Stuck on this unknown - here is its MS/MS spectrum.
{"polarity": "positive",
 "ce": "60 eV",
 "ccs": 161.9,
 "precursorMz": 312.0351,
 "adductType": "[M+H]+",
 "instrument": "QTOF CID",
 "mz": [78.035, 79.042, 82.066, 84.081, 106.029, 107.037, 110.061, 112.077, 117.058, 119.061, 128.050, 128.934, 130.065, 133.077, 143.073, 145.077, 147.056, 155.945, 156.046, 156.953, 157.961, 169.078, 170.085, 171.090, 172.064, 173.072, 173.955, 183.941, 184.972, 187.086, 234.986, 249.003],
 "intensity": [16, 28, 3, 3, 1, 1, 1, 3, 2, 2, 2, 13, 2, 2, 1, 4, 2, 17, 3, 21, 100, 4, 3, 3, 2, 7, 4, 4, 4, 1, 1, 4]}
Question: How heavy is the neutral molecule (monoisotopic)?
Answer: 311.0269
Question: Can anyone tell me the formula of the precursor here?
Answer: C12H15BrN3O2+
Question: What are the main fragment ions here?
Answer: 157.961 C5H5BrN+, 156.953 C5H4BrN+, 155.945 C5H3BrN+, 79.042 C5H5N+, 78.035 C5H4N+
Question: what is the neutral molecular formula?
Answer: C12H14BrN3O2
Question: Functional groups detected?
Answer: amide, pyridine, pyrrolidine, aryl bromide
Question: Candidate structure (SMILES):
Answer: CC1CN(C(=O)c2ccncc2Br)CC1C(N)=O
